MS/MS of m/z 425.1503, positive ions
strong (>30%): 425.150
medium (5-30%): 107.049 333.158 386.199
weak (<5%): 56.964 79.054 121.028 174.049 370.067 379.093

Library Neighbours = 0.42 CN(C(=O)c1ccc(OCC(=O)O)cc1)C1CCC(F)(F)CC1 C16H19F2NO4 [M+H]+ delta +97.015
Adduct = [M+Na]+
Neutral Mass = 402.1613
Candidate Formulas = C21H26N2O4S (-0.6 ppm), C21H32ClFS2 (-1.8 ppm), C22H27O5P (+3.7 ppm), C20H29F2O2PS (+4.2 ppm); 70 CHNOPSFCl formulas within 5 ppm
Formula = C21H26N2O4S
Precursor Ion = C21H26N2NaO4S+
Fragments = 333.158 C19H22N2NaO2+, 107.049 C7H7O+, 79.054 C6H7+
Rdbe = 10
Groups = amide, aniline nitrogen, sulfonamide, benzene ring
Smiles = O=S1(=O)CCCN1c1ccc(C)c(NC(=O)c2ccc(OCCCC)cc2)c1
Instrument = Orbitrap ID-X
Collision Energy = merged NCE 20/45/60
